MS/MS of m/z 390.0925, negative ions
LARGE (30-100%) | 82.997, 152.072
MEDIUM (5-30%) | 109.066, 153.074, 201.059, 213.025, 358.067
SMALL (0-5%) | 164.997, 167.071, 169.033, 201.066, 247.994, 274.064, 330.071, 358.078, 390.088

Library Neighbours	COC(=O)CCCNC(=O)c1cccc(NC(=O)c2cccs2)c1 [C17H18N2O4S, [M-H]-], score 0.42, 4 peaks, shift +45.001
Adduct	[M-H]-
Neutral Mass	391.1009
Formula	C20H22ClNO3S
Smiles	COC(=O)C1CCCC(C(=O)NC(c2ccc(Cl)cc2)c2cccs2)C1
Name	methyl 3-{[(4-chlorophenyl)(thiophen-2-yl)methyl]carbamoyl}cyclohexane-1-carboxylate
Instrument	Bruker timsTOF Pro 2
Collision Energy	40 eV
Ccs	199.6
